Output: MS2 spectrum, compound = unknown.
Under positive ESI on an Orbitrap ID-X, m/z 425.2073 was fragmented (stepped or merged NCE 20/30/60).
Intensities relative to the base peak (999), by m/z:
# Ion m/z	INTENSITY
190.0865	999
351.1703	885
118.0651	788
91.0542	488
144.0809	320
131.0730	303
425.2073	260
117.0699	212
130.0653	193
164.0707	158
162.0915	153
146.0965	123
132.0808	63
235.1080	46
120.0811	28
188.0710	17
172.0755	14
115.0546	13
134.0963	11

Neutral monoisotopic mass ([M+H]+): 425.2073 - 1.0073 = 424.2000 Da
5 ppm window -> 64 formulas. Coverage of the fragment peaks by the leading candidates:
C15H30FN6O5P +0.2 ppm, 89%
C24H28N2O5 +0.5 ppm, 100%
C22H30F2N2O2S +1.0 ppm, 100%
C19H29ClN6O3 +2.5 ppm, 100%
C18H29N6O4P +2.9 ppm, 100%
Result: C24H28N2O5 (+0.5 ppm, RDBE 12). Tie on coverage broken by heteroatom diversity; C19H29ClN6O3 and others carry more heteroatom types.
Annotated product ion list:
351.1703 C21H23N2O3+, loss of C3H6O2 (methyl acetate or propionic acid)
190.0865 C11H12NO2+, loss of C13H17NO3
144.0809 C10H10N+, loss of C14H19NO5
131.0730 C9H9N+, loss of C15H20NO5
118.0651 C8H8N+, loss of C16H21NO5
117.0699 C9H9+, loss of C15H20N2O5
91.0542 C7H7+, loss of C17H22N2O5; benzyl/tropylium
Bond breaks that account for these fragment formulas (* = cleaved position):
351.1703 *C(CCc1ccccc1)NC1CCc2ccccc2N(CC(=O)O)C1=O
190.0865 *COC(=O)C(CCc1ccccc1)N*
131.0730 *NC(*)CCc1ccccc1
117.0699 *C(*)CCc1ccccc1
The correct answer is benazepril, C24H28N2O5, SMILES CCOC(=O)C(CCc1ccccc1)NC1CCc2ccccc2N(CC(=O)O)C1=O.
What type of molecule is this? Carboxylic acids and derivatives / Amino acids, peptides, and analogues
